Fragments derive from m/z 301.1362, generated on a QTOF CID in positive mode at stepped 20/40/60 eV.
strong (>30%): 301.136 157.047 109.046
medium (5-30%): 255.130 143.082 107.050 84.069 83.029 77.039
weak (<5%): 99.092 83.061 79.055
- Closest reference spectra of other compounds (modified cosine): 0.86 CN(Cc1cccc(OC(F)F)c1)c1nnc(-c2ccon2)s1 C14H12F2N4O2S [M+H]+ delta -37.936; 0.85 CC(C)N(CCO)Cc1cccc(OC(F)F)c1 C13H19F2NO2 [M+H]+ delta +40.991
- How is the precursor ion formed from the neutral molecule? [M+H]+
- Which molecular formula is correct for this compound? C14H18F2N2O3
- Determine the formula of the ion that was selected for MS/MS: C14H19F2N2O3+
- Can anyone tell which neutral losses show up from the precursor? CH2O2 (formic acid (or H2O + CO)) to 255.130
- Resolved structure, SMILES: O=C(O)CN1CCN(Cc2cccc(OC(F)F)c2)CC1
- Which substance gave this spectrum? 2-(4-{[3-(difluoromethoxy)phenyl]methyl}piperazin-1-yl)acetic acid
